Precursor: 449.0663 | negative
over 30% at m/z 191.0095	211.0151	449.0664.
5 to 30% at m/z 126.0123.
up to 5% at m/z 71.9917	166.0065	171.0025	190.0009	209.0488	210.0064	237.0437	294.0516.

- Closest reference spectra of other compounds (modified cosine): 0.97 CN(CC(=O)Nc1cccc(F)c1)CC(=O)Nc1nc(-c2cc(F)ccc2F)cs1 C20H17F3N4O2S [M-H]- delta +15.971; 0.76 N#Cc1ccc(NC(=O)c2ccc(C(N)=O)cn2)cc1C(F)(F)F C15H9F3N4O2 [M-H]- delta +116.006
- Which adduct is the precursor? [M-H]-
- Formulas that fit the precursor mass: C20H17ClF2N4O2S (+1.5 ppm), C12H16ClFN10O4S (-3.0 ppm), C21H12F2N6O2S (+5.6 ppm), C24H11FN6OS (+8.2 ppm), C14H18N4O11S (+9.5 ppm); 387 CHNOPSFCl formulas within 10 ppm
- Formula: C20H17ClF2N4O2S
- Main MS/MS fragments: 294.0516 C13H10F2N3OS-; 211.0151 C9H5F2N2S-; 209.0488 C10H10ClN2O-
- Proposed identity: 2-({[(2-chlorophenyl)carbamoyl]methyl}(methyl)amino)-N-[4-(2,5-difluorophenyl)-1,3-thiazol-2-yl]acetamide
- What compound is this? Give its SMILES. CN(CC(=O)Nc1nc(-c2cc(F)ccc2F)cs1)CC(=O)Nc1ccccc1Cl
- Which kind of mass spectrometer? Bruker timsTOF Pro 2
- Which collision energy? 20/40/60 eV combined
- Collision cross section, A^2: 197.1
